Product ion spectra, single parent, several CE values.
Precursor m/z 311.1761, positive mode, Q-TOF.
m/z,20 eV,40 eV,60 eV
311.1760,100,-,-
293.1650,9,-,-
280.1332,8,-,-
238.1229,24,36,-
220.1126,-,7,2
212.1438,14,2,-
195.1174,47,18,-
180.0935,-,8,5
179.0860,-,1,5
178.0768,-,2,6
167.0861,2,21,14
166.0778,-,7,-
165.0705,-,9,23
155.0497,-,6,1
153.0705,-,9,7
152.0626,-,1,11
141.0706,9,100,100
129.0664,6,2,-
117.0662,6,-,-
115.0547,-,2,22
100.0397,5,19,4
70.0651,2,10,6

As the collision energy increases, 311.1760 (C19H23N2O2+) gives way to 141.0706 (C11H9+) as the dominant ion.
Adduct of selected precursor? [M+H]+. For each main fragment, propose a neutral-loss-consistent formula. 238.1229 C16H16NO+; 212.1438 C15H18N+; 195.1174 C15H15+; 167.0861 C13H11+; 165.0705 C13H9+; 152.0626 C12H8+; 141.0706 C11H9+; 100.0397 C4H6NO2+. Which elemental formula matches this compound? C19H22N2O2. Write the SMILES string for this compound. C1(Cc2ccc3ccccc3c2)CCCN1C(=O)CC(=O)NC.
